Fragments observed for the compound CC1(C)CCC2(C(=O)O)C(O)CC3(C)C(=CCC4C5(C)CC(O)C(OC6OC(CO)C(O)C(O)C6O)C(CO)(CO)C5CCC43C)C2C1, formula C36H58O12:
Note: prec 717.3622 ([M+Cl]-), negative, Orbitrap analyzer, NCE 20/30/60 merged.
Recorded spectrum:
strong (>30%): 59.0133 [C2H3O2-] 71.0133 [C3H3O2-] 89.0238 [C3H5O3-] 101.0239 [C4H5O3-] 681.3860 [C36H57O12-]
medium (5-30%): 85.0290 [C4H5O2-] 113.0240 [C5H5O3-] 119.0344 [C4H7O4-] 379.2999 [C27H39O-] 391.3009 407.2932 717.3640
